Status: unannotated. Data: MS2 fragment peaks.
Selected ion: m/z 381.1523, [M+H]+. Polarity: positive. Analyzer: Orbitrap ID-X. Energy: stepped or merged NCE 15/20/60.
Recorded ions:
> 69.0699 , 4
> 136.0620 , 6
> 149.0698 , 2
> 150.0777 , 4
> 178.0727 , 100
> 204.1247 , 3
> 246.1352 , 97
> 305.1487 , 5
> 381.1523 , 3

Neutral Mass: 380.1444
Precursor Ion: C15H21N6O6+
Fragments: 305.1487 C14H19N5O3+; 246.1352 C12H16N5O+; 204.1247 C10H14N5+; 178.0727 C7H8N5O+; 150.0777 C6H8N5+; 136.0620 C5H6N5+; 69.0699 C5H9+
Diagnostic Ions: 136.0620 = protonated adenine
Formula: C15H20N6O6
Rdbe: 9
Class: Nucleosides, nucleotides, and analogues > Purine nucleosides
Groups: alcohol; aniline nitrogen; nitro; imidazole; pyrimidine
Name: Trabodenoson
Smiles: O=[N+]([O-])OCC1OC(n2cnc3c(NC4CCCC4)ncnc32)C(O)C1O
